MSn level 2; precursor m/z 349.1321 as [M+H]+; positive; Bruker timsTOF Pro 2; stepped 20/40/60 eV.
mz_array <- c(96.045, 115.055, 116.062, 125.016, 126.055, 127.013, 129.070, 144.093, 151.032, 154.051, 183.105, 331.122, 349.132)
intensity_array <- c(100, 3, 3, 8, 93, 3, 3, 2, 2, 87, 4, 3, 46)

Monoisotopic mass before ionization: 348.1241. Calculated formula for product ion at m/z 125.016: C7H6Cl+. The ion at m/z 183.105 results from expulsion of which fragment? C5H9ClNO3. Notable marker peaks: 125.016 = chlorobenzyl. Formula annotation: C18H21ClN2O3. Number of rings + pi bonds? 9. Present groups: amide, benzene ring, piperidine, aryl chloride. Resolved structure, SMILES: Cc1cc(COCC(=O)N2CCCCC2c2cccc(Cl)c2)no1.
